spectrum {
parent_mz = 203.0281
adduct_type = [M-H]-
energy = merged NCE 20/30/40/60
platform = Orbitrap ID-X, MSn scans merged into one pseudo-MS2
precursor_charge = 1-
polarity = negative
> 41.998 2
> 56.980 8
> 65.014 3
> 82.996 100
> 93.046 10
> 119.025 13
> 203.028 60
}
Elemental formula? C10H8N2OS. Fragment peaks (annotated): 119.025 C6H3N2O-, 93.046 C5H5N2-, 82.996 C4H3S-. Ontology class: Thiophene carboxylic acids and derivatives. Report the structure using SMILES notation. c1ccc(C(=O)Nc2cccnc2)s1.
